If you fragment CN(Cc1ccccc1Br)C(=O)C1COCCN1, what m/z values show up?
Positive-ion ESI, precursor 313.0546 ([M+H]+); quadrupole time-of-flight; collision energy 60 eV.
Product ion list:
peak | MZ | INTENSITY | assignment
1 | 168.9651 | 1000 | C7H6Br+
2 | 86.0606 | 847 | C4H8NO+
3 | 90.0469 | 320 | C7H6+
4 | 89.0391 | 164 | C7H5+
